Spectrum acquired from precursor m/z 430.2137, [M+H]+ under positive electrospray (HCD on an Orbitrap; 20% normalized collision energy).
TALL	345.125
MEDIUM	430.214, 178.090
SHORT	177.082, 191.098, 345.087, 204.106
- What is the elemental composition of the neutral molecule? C23H28FN3O4
- Annotated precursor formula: C23H29FN3O4+
- Any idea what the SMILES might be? O=C(COc1coc(CN2CCN(c3ccccc3F)CC2)cc1=O)NC1CCCC1
